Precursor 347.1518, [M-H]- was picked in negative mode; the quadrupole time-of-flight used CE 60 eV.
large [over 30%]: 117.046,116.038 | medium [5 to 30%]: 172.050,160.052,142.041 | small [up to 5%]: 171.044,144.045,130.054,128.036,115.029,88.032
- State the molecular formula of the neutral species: C20H20N4O2
- 2D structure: O=C(NC(Cc1ccccc1)C(=O)NC1CC1)c1cccc2[nH]ncc12
